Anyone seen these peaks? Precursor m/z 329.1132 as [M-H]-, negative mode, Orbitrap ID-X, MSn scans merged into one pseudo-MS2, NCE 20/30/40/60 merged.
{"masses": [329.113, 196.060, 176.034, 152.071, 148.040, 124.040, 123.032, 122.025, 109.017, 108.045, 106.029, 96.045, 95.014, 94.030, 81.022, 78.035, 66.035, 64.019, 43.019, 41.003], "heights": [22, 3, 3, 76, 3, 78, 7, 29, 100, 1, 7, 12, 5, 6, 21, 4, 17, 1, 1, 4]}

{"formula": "C17H18N2O5", "rdbe": "10", "smiles": "CCOc1cn(C)c(C(=O)NCc2ccc3c(c2)OCO3)cc1=O"}
